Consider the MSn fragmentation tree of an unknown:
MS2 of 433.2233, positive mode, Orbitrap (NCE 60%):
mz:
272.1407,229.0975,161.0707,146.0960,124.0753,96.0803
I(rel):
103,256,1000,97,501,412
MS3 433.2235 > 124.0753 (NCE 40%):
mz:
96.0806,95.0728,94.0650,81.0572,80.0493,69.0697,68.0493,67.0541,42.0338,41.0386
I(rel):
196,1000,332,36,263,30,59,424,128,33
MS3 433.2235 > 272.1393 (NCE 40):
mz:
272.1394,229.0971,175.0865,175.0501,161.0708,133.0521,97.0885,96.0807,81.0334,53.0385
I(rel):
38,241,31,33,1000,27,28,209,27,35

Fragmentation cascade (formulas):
C25H29N4O3+ -(C18H19N3O2)-> C7H10NO+
C25H29N4O3+ -(C10H11NO)-> C15H18N3O2+
- Which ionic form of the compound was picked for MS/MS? [M+H]+
- Formula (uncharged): C25H28N4O3
- Output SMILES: COc1ccc(-c2noc(C3CCN(CC(=O)Nc4ccc5c(c4)CCC5)CC3)n2)cc1
